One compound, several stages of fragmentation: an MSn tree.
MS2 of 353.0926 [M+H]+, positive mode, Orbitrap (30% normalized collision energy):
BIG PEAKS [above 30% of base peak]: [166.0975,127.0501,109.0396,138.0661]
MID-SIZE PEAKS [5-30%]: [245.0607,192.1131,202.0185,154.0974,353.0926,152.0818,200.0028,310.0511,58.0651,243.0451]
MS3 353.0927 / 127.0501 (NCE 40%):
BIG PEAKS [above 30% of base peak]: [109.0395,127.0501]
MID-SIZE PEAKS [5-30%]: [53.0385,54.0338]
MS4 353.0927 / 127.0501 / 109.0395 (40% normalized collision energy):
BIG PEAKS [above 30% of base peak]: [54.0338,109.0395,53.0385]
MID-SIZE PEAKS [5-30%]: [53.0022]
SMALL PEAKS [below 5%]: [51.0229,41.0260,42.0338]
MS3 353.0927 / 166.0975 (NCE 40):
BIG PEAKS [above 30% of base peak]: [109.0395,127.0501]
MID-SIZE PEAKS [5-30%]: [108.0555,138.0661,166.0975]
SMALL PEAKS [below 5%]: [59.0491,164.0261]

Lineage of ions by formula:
C16H19Cl2N4O+, minus C8H7Cl2N gives C8H12N3O+
Formula: C16H18Cl2N4O
Name: 1-(3,4-dichlorophenyl)-4-(3-methyl-1H-pyrazole-5-carbonyl)-1,4-diazepane
Smiles: O=C(c1cc(C)[nH]n1)N1CCCN(c2ccc(Cl)c(Cl)c2)CC1
